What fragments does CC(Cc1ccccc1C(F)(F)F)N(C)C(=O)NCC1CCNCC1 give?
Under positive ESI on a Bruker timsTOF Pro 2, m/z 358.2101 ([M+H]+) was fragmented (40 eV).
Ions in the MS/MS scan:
|| Peak || m/e || Relative ||
|| 1 || 141.1030 || 100 ||
|| 2 || 159.0425 || 69 ||
|| 3 || 218.1158 || 29 ||
|| 4 || 98.0968 || 22 ||
|| 5 || 147.0611 || 16 ||
|| 6 || 167.0673 || 15 ||
|| 7 || 187.0738 || 7 ||
|| 8 || 178.1037 || 6 ||
|| 9 || 198.1099 || 3 ||
CCS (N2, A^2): 177.9
